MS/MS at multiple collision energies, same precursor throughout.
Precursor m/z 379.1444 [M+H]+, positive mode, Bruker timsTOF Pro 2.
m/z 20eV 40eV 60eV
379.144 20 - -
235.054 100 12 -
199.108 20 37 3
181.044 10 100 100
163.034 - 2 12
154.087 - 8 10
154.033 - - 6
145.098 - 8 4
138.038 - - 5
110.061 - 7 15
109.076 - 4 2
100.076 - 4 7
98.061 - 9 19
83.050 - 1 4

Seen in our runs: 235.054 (C11H11N2O2S+) tops the low-energy scan, 181.044 (C8H9N2OS+) tops the high-energy scan.
Question: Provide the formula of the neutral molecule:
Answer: C17H22N4O4S
Question: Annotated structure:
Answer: Cc1sc2ncn(CCC(=O)N3CCC(O)(C(N)=O)CC3)c(=O)c2c1C
Question: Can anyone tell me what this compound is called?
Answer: 1-(3-{5,6-dimethyl-4-oxo-3H,4H-thieno[2,3-d]pyrimidin-3-yl}propanoyl)-4-hydroxypiperidine-4-carboxamide
